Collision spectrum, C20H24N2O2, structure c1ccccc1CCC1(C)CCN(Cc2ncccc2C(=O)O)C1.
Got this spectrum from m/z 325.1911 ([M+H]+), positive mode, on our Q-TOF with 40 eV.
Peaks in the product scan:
STRONG | 202.160 [C14H20N+]
MEDIUM | 91.055 [C7H7+] 117.071 [C9H9+] 121.077 [C7H9N2+] 136.040 [C7H6NO2+] 145.102 [C11H13+] 279.186 [C19H23N2+] 281.202 [C19H25N2+]
CCS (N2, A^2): 176.4
